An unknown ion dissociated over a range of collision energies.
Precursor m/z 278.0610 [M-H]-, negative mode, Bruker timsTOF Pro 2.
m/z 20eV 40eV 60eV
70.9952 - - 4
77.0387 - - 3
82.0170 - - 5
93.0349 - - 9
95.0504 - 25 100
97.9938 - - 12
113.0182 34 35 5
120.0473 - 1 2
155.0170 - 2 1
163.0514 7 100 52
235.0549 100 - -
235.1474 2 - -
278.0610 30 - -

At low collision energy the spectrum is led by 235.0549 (C11H11N2O2S-); at high energy, 95.0504 (C6H7O-) takes over.
Fragments: 235.0549 C11H11N2O2S-; 113.0182 C4H5N2S-; 95.0504 C6H7O-
Formula: C12H13N3O3S
Smiles: c1(CC(N)=O)csc(NC(=O)CCc2ccco2)n1
Name: N-[4-(carbamoylmethyl)-1,3-thiazol-2-yl]-3-(furan-2-yl)propanamide
